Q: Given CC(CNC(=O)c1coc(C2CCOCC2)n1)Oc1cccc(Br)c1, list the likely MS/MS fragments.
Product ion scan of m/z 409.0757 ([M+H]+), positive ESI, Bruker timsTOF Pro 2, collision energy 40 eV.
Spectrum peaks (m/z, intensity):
(94.0654 3) "C6H8N+"; (96.0813 4) "C6H10N+"; (106.0654 4) "C7H8N+"; (122.0606 4) "C7H8NO+"; (124.0760 5) "C7H10NO+"; (134.0608 4) "C8H8NO+"; (150.0552 11) "C8H8NO2+"; (152.0710 12) "C8H10NO2+";
(162.0555 6) "C9H8NO2+"; (180.0658 100) "C9H10NO3+"; (194.1182 3); (198.0767 8); (219.1136 5) "C12H15N2O2+"; (237.1245 20) "C12H17N2O3+"
